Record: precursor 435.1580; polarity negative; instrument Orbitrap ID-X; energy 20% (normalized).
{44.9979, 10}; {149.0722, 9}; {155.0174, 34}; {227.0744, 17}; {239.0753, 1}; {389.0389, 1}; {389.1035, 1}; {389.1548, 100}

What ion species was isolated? [M+HCOO]-. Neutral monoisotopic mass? 390.1604. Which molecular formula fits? C21H19FN6O. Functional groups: amide, benzene ring, pyridine, imidazole, aryl fluoride. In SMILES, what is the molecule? O=C(CCNc1c(-c2ccc(F)cc2)nc2cnccn12)NCc1ccccn1. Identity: 3-{[2-(4-FLUOROPHENYL)IMIDAZO[1,2-A]PYRAZIN-3-YL]AMINO}-N-[(PYRIDIN-2-YL)METHYL]PROPANAMIDE.
